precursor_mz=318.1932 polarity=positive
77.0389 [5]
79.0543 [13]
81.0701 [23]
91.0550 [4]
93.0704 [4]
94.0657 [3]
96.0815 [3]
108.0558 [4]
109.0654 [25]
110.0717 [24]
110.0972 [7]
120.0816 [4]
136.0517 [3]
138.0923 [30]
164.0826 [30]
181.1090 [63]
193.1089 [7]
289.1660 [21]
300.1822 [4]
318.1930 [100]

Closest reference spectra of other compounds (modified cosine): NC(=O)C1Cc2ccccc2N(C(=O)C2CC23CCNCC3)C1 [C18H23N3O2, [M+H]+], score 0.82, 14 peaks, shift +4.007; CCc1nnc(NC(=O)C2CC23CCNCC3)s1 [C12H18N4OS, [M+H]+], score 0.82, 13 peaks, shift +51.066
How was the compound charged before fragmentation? [M+H]+
Empirical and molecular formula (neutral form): C16H23N5O2
Canonical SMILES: Cn1cc(N2CCC(NC(=O)C3CC34CCNCC4)C2=O)cn1
Instrument: Bruker timsTOF Pro 2
CE: 20/40/60 eV combined
Collision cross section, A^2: 177.5
